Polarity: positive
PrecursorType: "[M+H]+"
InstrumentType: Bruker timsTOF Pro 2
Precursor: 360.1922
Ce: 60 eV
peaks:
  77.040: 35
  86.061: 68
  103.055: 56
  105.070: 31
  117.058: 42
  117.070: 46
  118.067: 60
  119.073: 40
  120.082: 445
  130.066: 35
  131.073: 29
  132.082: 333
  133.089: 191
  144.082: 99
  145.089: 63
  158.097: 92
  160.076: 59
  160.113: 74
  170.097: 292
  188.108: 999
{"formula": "C19H25N3O4", "smiles": "CC(=O)N1CC(O)CC1C(=O)NC(C)c1ccc(N2CCCC2=O)cc1"}
